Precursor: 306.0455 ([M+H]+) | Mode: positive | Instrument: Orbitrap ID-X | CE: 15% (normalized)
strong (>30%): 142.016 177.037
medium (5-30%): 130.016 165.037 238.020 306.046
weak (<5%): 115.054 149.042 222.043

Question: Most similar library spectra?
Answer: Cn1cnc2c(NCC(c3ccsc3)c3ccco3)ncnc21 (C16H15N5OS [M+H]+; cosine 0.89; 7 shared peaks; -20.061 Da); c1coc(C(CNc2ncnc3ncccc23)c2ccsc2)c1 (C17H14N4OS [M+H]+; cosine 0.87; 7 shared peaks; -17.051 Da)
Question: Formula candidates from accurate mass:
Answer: C14H12ClN3OS (-2.4 ppm), C7H9ClFN9S (+2.6 ppm), C9H9F2N5O3S (-3.9 ppm); 33 CHNOPSFCl formulas within 5 ppm
Question: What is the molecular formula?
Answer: C14H12ClN3OS
Question: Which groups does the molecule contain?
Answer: furan; thiophene; pyrimidine; aryl chloride
Question: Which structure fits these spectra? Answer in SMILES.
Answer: Clc1cnc(NCC(c2ccsc2)c2ccco2)nc1
